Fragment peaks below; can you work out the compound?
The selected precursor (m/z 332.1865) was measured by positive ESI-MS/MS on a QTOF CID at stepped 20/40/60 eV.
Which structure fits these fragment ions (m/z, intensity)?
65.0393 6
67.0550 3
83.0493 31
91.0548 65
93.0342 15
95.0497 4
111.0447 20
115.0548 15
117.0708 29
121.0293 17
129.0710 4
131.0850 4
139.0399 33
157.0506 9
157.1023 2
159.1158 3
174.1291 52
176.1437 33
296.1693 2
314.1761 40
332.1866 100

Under [M+H]+, neutral M equals 332.1865 - 1.0073 = 331.1792 Da.
27 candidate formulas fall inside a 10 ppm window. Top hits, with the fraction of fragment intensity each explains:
C12H25N7O2S +0.5 ppm, 93%
C19H25NO4 +2.6 ppm, 97%
C12H22FN7O3 +7.3 ppm, 93%
With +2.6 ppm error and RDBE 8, C19H25NO4 fits the fragments better than the alternatives.
Taking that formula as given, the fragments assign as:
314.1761 C19H24NO3+, loss of water (H2O)
176.1437 C12H18N+, loss of C7H8O4
174.1291 C12H16N+, loss of C7H10O4
139.0399 C7H7O3+, loss of C12H19NO
91.0548 C7H7+, loss of C12H19NO4; benzyl/tropylium
What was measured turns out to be O=C(C1=CC(O)C(O)C(O)C1)N1CCCCCC1c1ccccc1, i.e. C19H25NO4.
Similar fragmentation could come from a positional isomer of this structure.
